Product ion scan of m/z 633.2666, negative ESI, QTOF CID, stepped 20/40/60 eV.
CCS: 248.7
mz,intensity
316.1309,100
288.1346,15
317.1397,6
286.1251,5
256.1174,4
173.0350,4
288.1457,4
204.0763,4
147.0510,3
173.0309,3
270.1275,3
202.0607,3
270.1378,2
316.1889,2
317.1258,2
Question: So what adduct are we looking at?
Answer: [2M-H]-
Question: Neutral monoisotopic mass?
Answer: 317.1376
Question: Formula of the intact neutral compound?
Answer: C16H19N3O4
Question: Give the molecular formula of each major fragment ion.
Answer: 316.1309 C16H18N3O4-; 288.1346 C15H18N3O3-; 173.0350 C9H5N2O2-
Question: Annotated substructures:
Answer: amide, lactam, alcohol, benzene ring
Question: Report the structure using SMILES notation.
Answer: O=C(CN1CCCCC(O)C1=O)Nc1ccc2c(c1)CC(=O)N2
Question: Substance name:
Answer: 2-(3-hydroxy-2-oxoazepan-1-yl)-N-(2-oxo-2,3-dihydro-1H-indol-5-yl)acetamide
